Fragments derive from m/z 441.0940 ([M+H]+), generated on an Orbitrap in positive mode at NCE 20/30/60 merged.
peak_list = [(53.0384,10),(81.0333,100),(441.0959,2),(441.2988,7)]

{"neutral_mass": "440.0864", "candidate_formulas": "C22H20N2O4S2 (+0.6 ppm), C14H17Cl2F3N8O (+2.9 ppm), C19H25Cl2F2O3P (-4.4 ppm); 166 CHNOPSFCl formulas within 5 ppm", "formula": "C22H20N2O4S2", "fragments": "81.0333 C5H5O+, 53.0384 C4H5+", "rdbe": "14", "smiles": "Cc1ccc(C)c2sc(N(Cc3ccco3)C(=O)c3cccc(S(C)(=O)=O)c3)nc12"}
